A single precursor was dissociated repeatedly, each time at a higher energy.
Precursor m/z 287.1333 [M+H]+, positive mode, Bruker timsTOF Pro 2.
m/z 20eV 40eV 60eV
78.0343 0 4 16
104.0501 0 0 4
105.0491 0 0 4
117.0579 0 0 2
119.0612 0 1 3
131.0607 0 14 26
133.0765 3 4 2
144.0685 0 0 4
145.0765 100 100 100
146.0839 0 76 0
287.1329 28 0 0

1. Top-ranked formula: C15H18N4S
2. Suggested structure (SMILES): c1(NCc2c(C)nc3ccccn23)ncc(CCC)s1
